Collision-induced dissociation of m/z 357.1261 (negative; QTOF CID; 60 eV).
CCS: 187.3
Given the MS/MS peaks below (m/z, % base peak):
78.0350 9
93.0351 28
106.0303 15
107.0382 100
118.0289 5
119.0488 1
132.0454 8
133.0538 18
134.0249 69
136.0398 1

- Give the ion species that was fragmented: [M-H]-
- Determine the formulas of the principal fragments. 134.0249 C7H4NO2-, 133.0538 C8H7NO-, 132.0454 C8H6NO-, 118.0289 C7H4NO-, 106.0303 C6H4NO-, 93.0351 C6H5O-, 78.0350 C5H4N-
- Fragment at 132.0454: C8H6NO-
- Identify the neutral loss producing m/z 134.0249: C12H14FNO2
- Based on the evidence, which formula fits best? C19H19FN2O4
- Rings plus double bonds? 11
- Structure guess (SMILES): O=C(O)c1cc(NC(=O)C2CCCN2Cc2ccc(F)cc2)ccc1O
- Which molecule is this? 5-{1-[(4-fluorophenyl)methyl]pyrrolidine-2-amido}-2-hydroxybenzoic acid
